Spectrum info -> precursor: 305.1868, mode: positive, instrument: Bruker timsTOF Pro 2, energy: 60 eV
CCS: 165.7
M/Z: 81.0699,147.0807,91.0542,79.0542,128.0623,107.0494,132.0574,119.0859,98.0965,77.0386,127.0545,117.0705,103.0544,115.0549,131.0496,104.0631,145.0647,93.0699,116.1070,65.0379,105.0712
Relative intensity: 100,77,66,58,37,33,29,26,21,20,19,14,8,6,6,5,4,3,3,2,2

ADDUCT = [M+H]+
NEUTRAL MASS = 304.1787
PRECURSOR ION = C17H25N2O3+
FRAGMENTS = 147.0807 C10H11O+, 91.0542 C7H7+, 81.0699 C6H9+
DIAGNOSTIC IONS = 107.0494 = hydroxybenzyl; 91.0542 = benzyl/tropylium; 77.0386 = phenyl
FORMULA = C17H24N2O3
SMILES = O=C(NCCc1ccc2c(c1)CCO2)NCC1CCCC1O
